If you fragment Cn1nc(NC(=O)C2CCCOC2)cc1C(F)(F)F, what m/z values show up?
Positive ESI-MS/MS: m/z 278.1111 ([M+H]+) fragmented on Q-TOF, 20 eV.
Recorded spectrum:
67.055 (7, C5H7+), 85.066 (71, C5H9O+), 113.060 (68, C6H9O2+), 166.059 (100, C5H7F3N3+), 178.059 (7, C6H7F3N3+), 230.091 (22, C10H11F3N3+), 260.102 (32, C11H13F3N3O+), 278.112 (71, C11H15F3N3O2+)
CCS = 156.9
